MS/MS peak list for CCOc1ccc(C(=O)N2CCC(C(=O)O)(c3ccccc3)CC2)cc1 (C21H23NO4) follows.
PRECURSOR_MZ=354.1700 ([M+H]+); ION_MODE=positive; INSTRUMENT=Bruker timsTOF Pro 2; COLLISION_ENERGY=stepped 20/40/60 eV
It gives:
65.039 3
93.034 18
121.029 85
149.060 100
160.112 4
188.108 2
308.165 4
354.171 23
CCS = 190.5
